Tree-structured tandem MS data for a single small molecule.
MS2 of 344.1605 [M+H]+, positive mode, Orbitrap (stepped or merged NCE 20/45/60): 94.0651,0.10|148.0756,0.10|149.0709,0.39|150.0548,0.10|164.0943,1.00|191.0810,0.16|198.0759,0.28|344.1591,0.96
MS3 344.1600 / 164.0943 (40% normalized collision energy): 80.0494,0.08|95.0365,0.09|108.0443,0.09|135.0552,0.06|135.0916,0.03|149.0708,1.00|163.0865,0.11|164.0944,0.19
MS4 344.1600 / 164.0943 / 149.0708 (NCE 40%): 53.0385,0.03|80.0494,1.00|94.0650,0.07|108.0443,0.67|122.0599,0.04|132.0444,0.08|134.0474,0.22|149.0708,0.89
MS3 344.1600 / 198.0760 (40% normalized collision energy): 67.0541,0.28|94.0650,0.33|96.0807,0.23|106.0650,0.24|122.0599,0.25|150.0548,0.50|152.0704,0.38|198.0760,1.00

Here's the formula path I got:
C18H22N3O4+, minus C9H10NO3 gives C9H12N2O+, minus CH3 gives C8H9N2O+
{"formula": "C18H21N3O4", "smiles": "CN1CCOc2ccc(NC(=O)c3coc(C4CCOCC4)n3)cc21"}
